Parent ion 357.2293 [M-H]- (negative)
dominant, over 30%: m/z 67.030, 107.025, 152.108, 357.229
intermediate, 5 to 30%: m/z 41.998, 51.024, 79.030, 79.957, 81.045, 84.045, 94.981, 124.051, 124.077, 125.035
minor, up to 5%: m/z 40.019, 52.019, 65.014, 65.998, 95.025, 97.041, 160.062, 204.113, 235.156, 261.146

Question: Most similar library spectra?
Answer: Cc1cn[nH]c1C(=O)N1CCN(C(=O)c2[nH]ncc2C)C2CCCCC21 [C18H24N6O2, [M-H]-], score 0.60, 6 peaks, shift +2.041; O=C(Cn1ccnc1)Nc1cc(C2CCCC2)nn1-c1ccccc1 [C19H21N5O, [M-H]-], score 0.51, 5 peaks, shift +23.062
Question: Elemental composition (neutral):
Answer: C20H30N4O2
Question: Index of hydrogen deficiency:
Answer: 8
Question: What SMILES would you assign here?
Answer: CN(C(=O)C1CC2(CCC2)C1)C1CCCN(C(=O)Cc2ccn[nH]2)CC1
Question: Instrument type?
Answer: Orbitrap ID-X, MSn scans merged into one pseudo-MS2
Question: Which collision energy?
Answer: merged NCE 20/40/45/60
